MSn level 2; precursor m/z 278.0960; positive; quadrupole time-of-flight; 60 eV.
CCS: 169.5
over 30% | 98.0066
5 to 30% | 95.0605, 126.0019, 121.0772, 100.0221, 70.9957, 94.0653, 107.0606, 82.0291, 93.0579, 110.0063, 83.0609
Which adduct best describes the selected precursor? [M+H]+. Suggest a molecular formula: C13H15N3O2S. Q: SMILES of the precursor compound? Cn1cc(C2OCCC2C(=O)Nc2ccsc2)cn1. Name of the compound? (2S,3S)-2-(1-methyl-1H-pyrazol-4-yl)-N-(thiophen-3-yl)oxolane-3-carboxamide.
